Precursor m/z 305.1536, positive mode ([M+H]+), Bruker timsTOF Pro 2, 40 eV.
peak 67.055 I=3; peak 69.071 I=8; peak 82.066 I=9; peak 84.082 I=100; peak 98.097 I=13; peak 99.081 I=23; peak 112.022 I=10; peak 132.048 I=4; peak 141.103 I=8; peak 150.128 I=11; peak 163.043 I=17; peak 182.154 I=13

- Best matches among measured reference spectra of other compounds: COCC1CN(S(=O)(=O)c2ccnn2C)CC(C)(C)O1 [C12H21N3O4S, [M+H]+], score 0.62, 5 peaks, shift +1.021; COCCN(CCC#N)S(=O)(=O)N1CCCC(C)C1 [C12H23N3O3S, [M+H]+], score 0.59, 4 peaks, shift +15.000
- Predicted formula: C13H24N2O4S
- Which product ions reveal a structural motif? 84.082 = tetrahydropyridinium (piperidine type)
- Double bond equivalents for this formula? 3
- Tentative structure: CNC(=O)C1CCCCN1S(=O)(=O)C1(CCOC)CC1
